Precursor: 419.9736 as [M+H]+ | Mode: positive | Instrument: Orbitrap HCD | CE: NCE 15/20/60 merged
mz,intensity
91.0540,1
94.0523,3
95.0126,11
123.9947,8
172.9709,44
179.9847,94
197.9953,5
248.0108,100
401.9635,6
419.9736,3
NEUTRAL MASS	418.9672
FORMULA	C17H11BrClN3O3
FRAGMENTS	248.0108 C12H7ClNO3+; 179.9847 C8H3ClNO2+; 172.9709 C5H6BrN2+
SMILES	C(=O)(Nc1ccc(Br)cn1)c1cc(Cl)ccc1NC(=O)c1ccco1
